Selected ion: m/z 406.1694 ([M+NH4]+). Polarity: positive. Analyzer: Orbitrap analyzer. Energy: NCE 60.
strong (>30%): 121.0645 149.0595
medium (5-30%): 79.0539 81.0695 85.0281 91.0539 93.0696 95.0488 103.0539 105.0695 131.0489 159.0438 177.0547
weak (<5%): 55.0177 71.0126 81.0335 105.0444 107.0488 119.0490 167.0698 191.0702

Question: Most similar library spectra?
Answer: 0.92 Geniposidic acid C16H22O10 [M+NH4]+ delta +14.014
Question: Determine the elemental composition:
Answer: C17H24O10
Question: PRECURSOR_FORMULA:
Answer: C17H28NO10+
Question: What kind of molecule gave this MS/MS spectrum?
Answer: Prenol lipids / Terpene glycosides
Question: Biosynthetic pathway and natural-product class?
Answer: Terpenoids > Monoterpenoids
Question: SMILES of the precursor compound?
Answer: COC(=O)C1=COC(OC2OC(CO)C(O)C(O)C2O)C2C(CO)=CCC12
Question: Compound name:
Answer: Geniposide
Question: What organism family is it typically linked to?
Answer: Rubiaceae
